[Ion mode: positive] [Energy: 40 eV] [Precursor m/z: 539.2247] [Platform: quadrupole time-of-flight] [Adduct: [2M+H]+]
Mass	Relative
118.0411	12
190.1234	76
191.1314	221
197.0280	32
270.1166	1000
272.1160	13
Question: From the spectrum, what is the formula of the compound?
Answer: C13H19NO3S
Question: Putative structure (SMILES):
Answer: CCN(CC)C(=O)c1ccc(CS(C)(=O)=O)cc1
